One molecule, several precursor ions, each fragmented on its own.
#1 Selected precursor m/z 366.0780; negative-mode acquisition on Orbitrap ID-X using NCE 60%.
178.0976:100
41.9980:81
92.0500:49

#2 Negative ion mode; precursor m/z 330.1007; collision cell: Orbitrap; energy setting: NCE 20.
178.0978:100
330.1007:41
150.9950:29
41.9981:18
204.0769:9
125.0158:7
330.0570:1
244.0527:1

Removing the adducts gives 331.1086 from 366.0780 as [M+Cl]-; 331.1080 from 330.1007 as [M-H]-.
Q: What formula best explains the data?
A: C17H18ClN3O2
Q: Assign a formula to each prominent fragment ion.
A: from the [M-H]- precursor, 204.0769 C10H10N3O2-; 178.0978 C9H12N3O-; 150.9950 C8H4ClO-; 125.0158 C7H6Cl-; 41.9981 CNO-
Q: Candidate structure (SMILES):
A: Cc1ccc(C(=O)NCCNC(=O)Cc2ccc(Cl)cc2)cn1
Q: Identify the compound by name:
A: N-(2-{[(4-chlorophenyl)acetyl]amino}ethyl)-6-methylnicotinamide
